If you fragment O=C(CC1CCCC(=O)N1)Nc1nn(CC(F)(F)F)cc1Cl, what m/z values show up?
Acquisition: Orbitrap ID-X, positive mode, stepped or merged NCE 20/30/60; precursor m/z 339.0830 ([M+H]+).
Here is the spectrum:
55.0176	35
55.0540	3
70.0648	17
98.0598	100
130.0164	3
140.0704	19
145.9976	3
180.0134	3
200.0195	34
224.0199	4
242.0301	30
339.0825	10
